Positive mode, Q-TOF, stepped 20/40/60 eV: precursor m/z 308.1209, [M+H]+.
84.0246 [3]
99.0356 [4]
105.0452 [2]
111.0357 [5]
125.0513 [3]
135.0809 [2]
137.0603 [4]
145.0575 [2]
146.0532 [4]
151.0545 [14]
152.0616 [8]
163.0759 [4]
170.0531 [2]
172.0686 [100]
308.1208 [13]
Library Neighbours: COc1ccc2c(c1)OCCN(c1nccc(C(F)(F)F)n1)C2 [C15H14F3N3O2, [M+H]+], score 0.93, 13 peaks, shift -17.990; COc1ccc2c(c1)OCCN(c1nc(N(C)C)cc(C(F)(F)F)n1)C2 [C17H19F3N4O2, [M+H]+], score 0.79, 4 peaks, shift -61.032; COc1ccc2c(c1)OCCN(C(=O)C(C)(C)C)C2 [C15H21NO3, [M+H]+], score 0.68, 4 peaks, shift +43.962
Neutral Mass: 307.1132
Formula: C15H15F2N3O2
Smiles: c12ccc(OC)cc1OCCN(c1nccc(C(F)F)n1)C2
